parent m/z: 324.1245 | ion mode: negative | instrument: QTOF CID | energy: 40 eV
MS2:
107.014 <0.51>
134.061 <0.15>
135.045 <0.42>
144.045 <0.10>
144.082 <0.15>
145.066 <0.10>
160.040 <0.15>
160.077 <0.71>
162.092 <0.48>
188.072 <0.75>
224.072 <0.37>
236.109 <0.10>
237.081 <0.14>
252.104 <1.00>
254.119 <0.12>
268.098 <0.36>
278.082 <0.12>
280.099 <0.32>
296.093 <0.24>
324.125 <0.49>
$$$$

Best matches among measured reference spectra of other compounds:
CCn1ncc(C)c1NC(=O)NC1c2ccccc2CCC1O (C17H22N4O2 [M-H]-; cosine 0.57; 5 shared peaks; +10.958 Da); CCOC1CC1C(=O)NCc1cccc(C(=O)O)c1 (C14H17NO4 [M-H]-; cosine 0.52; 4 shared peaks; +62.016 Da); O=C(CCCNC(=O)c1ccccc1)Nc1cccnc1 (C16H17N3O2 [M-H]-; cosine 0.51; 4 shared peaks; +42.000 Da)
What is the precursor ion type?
[M-H]-
Monoisotopic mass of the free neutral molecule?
325.1314
Molecular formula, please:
C19H19NO4
Best-matching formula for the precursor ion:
C19H18NO4-
What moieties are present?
amide, phenol, benzene ring
Compound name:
1-(2,3-dihydro-1,4-benzodioxine-6-carbonyl)-4-methyl-1,2,3,4-tetrahydroquinolin-8-ol
Molecular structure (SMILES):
CC1CCN(C(=O)c2ccc3c(c2)OCCO3)c2c(O)cccc21
